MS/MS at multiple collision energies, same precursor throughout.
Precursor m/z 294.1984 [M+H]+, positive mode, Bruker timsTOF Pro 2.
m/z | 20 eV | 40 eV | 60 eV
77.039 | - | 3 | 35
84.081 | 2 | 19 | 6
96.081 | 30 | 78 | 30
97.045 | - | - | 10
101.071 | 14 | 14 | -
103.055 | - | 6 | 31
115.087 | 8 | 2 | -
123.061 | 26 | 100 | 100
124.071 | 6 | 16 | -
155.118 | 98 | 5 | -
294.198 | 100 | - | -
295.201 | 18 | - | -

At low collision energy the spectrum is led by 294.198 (C16H25FN3O+); at high energy, 123.061 (C8H8F+) takes over.
Fragments: 155.118 C8H15N2O+, 123.061 C8H8F+, 103.055 C8H7+, 101.071 C4H9N2O+, 96.081 C6H10N+, 84.081 C5H10N+, 77.039 C6H5+
Formula: C16H24FN3O
Smiles: C1CC(NCc2ccc(F)c(C)c2)CCN1CC(=O)NC
